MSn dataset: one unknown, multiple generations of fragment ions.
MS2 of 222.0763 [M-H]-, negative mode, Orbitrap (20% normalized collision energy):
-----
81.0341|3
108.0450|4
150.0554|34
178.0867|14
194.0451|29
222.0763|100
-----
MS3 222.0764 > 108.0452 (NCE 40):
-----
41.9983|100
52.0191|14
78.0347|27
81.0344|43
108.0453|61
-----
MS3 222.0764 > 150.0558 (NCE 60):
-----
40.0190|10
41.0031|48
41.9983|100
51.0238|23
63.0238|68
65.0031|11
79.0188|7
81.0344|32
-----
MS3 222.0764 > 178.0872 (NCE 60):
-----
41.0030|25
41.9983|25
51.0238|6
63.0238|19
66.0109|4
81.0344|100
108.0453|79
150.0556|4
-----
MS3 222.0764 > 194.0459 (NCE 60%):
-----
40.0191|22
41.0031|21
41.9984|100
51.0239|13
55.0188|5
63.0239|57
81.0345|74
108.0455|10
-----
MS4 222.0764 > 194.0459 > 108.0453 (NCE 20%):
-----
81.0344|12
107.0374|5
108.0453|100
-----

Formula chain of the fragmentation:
C11H12NO4- -(C5H6O3)-> C6H6NO-
C11H12NO4- -(C3H4O2)-> C8H8NO2-
C11H12NO4- -(CO2)-> C10H12NO2-
C11H12NO4- -(C2H4)-> C9H8NO4- -(C3H2O3)-> C6H6NO-
1. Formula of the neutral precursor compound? C11H13NO4
2. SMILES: Cc1occc1C(=O)NC1(C(=O)O)CCC1
